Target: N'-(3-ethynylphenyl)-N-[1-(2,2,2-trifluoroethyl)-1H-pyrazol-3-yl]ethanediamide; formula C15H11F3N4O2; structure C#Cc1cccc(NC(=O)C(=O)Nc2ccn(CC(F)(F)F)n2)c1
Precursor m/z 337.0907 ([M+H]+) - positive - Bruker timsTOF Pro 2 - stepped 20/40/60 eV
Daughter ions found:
[89.040: 2 | 101.039: 6 | 116.051: 5 | 118.066: 7 | 122.036: 24 | 144.043: 5 C9H6NO+ | 146.053: 3 | 166.060: 27 C5H7F3N3+ | 172.033: 16 | 176.044: 3 C6H5F3N3+ | 192.039: 100 C6H5F3N3O+ | 337.091: 13 C15H12F3N4O2+]
CCS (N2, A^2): 181.3
